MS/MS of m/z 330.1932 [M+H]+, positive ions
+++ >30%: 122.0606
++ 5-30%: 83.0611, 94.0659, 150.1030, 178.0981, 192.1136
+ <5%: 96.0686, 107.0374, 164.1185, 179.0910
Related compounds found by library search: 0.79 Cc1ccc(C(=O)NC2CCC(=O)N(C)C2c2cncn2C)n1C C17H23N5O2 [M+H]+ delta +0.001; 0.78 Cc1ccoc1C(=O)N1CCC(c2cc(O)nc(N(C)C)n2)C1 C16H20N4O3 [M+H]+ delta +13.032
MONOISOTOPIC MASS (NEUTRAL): 329.1852
Candidate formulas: C17H23N5O2 (+2.3 ppm), C13H28FNO7 (+2.9 ppm), C9H28ClN9S (-5.4 ppm), C16H27NO6 (+6.3 ppm), C11H28ClN5O4 (+8.9 ppm); 27 CHNOPSFCl formulas within 10 ppm
Neutral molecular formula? C17H23N5O2
What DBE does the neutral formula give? 9
Compound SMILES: CCc1[nH]ccc1C(=O)NC1CCC(=O)N(C)C1c1nccn1C
Instrument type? Bruker timsTOF Pro 2
CE: 40 eV
CCS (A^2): 182.6
